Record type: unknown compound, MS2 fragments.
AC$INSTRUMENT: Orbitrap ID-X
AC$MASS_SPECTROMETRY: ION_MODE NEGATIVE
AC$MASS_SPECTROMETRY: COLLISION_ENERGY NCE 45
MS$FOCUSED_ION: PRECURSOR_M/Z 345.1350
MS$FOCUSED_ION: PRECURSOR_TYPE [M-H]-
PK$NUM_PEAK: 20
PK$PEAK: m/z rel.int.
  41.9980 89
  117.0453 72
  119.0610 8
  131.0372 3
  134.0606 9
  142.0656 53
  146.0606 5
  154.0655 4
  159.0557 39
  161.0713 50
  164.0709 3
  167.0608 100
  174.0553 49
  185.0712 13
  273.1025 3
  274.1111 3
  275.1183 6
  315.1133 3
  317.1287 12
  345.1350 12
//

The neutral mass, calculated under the [M-H]- assumption, is 345.1350 + 1.0073 = 346.1423 Da.
38 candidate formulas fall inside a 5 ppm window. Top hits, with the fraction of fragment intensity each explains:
C10H16F2N10O2 -0.9 ppm, 97%
C20H18N4O2 -2.0 ppm, 99%
C13H15FN10O +2.4 ppm, 87%
Fragment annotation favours C20H18N4O2, with a -2.0 ppm error and RDBE of 14.
Fragment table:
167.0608 C11H7N2-, loss of C9H10N2O2
161.0713 C9H9N2O-, loss of C11H8N2O
142.0656 C10H8N-, loss of C10H9N3O2
117.0453 C7H5N2-, loss of C13H12N2O2
41.9980 CNO-, loss of C19H17N3O; cyanate
Matched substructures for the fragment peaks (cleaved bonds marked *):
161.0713 *N=Cc1ccc(NC(C)=O)cc1
142.0656 *c1cc2ccccc2nc1C
What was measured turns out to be CC(=O)Nc1ccc(C=NNC(=O)c2cc3ccccc3nc2C)cc1, i.e. C20H18N4O2.
